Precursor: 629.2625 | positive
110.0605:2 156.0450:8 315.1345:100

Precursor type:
[2M+H]+
Neutral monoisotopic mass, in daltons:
314.1267
Predicted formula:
C17H18N2O4
What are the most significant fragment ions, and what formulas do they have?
315.1345 C17H19N2O4+, 156.0450 C10H6NO+
Elucidated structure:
COCC1(C(=O)O)CCN(C(=O)c2ccc3cccnc3c2)C1
Which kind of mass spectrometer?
Bruker timsTOF Pro 2
Collision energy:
40 eV
Collision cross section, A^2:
243.5
